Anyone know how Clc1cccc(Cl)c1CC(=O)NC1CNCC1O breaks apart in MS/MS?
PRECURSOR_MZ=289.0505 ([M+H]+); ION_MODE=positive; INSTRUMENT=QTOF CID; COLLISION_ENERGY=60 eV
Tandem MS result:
89.0391 8 C7H5+
99.0001 6
123.0000 22 C7H4Cl+
124.0074 11 C7H5Cl+
132.9610 4
158.9768 100 C7H5Cl2+
